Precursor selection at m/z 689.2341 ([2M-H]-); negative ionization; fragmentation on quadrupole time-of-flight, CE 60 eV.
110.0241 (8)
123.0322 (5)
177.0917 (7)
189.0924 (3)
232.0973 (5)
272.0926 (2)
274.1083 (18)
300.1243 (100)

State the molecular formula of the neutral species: C18H19NO6
Which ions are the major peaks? 300.1243 C17H18NO4-; 274.1083 C15H16NO4-; 177.0917 C11H13O2-; 123.0322 C6H5NO2-; 110.0241 C5H4NO2-
Structure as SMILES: CC(C)(CNC(=O)c1ccc(C(=O)O)o1)c1ccc2c(c1)OCCO2
